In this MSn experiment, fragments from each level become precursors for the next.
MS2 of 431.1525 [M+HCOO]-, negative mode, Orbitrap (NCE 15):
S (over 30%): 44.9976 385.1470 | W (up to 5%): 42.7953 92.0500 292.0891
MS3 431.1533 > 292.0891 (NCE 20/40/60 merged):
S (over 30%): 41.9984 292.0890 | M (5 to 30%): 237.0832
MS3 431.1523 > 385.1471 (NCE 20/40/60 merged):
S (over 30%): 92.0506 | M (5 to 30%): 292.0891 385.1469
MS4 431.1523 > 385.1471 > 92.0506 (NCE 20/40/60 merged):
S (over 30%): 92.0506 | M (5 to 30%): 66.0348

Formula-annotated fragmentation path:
C24H20FN4O3- -(C7H9NO2)-> C17H11FN3O-
C24H20FN4O3- -(CH2O2)-> C23H18FN4O- -(C17H12FN3O)-> C6H6N-
Question: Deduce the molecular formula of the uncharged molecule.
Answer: C23H19FN4O
Question: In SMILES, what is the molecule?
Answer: O=C(Cc1cccnc1)NCc1cn(-c2ccccc2)nc1-c1ccc(F)cc1
